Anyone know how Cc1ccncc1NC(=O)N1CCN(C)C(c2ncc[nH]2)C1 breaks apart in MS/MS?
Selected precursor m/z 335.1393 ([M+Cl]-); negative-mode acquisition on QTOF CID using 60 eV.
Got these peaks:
m/z 81.0435;24 | 93.0444;111 | 107.0470;91 | 108.0570;34 | 165.1138;999.
